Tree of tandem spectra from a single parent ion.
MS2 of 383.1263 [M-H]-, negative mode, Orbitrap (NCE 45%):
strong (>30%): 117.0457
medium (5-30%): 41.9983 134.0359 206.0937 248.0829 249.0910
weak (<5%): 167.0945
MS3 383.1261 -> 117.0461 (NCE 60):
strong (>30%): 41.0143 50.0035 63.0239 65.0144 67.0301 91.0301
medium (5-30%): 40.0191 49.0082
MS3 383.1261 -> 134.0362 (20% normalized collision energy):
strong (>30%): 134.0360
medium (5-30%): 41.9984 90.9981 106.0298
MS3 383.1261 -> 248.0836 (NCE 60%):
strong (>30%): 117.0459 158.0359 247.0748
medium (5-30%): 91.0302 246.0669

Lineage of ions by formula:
C21H15N6O2- -(C14H10N4O2)-> C7H5N2-
C21H15N6O2- -(C15H11N3O)-> C6H4N3O-
C21H15N6O2- -(C6H5N3O)-> C15H10N3O-
Question: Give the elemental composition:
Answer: C21H16N6O2
Question: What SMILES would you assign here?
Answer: O=C(Nc1cccc(Cn2nc3ccccn3c2=O)c1)c1ccc2cncn2c1
